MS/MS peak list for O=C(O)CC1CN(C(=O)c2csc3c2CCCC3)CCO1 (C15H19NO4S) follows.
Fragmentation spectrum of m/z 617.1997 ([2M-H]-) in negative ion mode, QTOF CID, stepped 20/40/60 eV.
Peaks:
137.0432 11 C8H9S-
181.0330 36 C9H9O2S-
224.0746 3 C11H14NO2S-
264.1062 4 C14H18NO2S-
308.0963 100 C15H18NO4S-
